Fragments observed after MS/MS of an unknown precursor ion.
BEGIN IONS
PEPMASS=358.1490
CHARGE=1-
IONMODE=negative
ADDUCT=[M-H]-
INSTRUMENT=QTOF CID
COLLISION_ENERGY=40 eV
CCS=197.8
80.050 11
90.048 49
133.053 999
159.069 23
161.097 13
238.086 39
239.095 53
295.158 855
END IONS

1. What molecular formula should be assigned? C20H25NO3S
2. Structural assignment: Cc1cc2c(o1)CC(C)(C)CC2NC(=O)c1cccc(CS(C)=O)c1
